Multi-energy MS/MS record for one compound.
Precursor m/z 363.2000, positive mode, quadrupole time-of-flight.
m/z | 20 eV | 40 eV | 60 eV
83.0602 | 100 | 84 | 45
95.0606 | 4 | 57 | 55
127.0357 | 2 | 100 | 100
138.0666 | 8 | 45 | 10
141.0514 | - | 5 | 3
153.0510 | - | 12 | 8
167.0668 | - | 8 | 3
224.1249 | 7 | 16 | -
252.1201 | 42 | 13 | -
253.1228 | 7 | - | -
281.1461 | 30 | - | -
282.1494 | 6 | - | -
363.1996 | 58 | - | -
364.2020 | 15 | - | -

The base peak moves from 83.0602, C4H7N2+, at the lowest energy to 127.0357, C7H5F2+, at the highest.
Adduct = [M+H]+
Fragments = 281.1461 C15H19F2N2O+; 252.1201 C14H16F2NO+; 224.1249 C13H16F2N+; 153.0510 C9H7F2+; 138.0666 C6H8N3O+; 127.0357 C7H5F2+; 95.0606 C5H7N2+; 83.0602 C4H7N2+
Formula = C19H24F2N4O
Smiles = Cn1cc(CNC(=O)N2CCC(CCc3ccc(F)cc3F)CC2)cn1
